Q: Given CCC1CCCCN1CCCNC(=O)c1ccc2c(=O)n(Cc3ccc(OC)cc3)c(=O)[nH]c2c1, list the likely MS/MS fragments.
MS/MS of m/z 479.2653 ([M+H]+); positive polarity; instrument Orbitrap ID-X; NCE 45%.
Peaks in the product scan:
114.127 24 C7H16N+
121.065 8 C8H9O+
309.087 92 C17H13N2O4+
366.144 100 C20H20N3O4+
